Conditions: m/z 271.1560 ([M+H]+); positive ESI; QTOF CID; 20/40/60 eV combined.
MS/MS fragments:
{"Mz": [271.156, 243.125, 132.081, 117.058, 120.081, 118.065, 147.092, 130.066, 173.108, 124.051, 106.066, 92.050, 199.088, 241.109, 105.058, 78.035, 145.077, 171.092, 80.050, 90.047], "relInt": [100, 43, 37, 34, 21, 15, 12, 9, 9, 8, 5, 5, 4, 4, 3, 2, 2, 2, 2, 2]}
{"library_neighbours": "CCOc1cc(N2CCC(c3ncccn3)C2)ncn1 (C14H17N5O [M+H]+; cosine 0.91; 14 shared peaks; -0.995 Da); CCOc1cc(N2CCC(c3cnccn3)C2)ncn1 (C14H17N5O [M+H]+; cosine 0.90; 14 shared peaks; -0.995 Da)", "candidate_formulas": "C15H18N4O (+2.5 ppm), C13H23N2O2P (-3.7 ppm), C15H26S2 (+4.2 ppm); 15 CHNOPSFCl formulas within 10 ppm", "formula": "C15H18N4O", "neutral_losses": "C2H4 (ethylene) to 243.125", "smiles": "CCOc1cc(N2CCC(c3ccccn3)C2)ncn1"}
